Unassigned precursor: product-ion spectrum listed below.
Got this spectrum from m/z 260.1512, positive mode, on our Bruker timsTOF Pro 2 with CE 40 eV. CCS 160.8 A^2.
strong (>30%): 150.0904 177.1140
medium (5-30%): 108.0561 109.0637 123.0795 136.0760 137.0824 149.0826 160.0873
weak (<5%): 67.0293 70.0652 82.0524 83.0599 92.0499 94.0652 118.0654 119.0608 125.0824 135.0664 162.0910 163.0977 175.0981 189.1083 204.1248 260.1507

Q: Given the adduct [M+H]+, what is the neutral mass? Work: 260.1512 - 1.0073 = 259.1439 Da.
Formula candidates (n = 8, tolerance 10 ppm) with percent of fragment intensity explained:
C10H18FN5O2 -2.0 ppm, 43%
C13H17N5O +2.4 ppm, 99%
C11H22N3O2P -4.0 ppm, 94%
C12H22ClN3O -4.7 ppm, 70%
C12H21NO5 +7.5 ppm, 73%
Fragment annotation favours C13H17N5O, with a +2.4 ppm error and RDBE of 8.
Fragment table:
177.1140 C9H13N4+, loss of C4H5NO
149.0826 C7H9N4+, loss of C6H9NO
137.0824 C6H9N4+, loss of C7H9NO
109.0637 C7H9O+, loss of C6H9N5
108.0561 C5H6N3+, loss of C8H12N2O
Rough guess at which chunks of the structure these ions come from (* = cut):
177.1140 *C1CCCN1c1cc(C)nc(N)n1
149.0826 *CCN(*)c1cc(C)nc(N)n1
137.0824 *CN(*)c1cc(C)nc(N)n1
108.0561 *c1cc(C)nc(N)n1
The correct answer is 4-methyl-6-[2-(5-methyl-1,2-oxazol-3-yl)pyrrolidin-1-yl]pyrimidin-2-amine, C13H17N5O, SMILES Cc1cc(N2CCCC2c2cc(C)on2)nc(N)n1.
